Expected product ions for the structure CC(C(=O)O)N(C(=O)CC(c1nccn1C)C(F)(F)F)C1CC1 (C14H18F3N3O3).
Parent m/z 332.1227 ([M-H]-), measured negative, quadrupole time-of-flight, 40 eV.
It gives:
73.0295 9 C3H5O2-
100.0399 4 C4H6NO2-
128.0717 100 C6H10NO2-
164.0396 2 C8H5FN2O-
171.0573 3
183.0376 5 C8H5F2N2O-
198.0671 5 C11H8N3O-
228.1145 3 C13H14N3O-
Collision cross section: 167.7
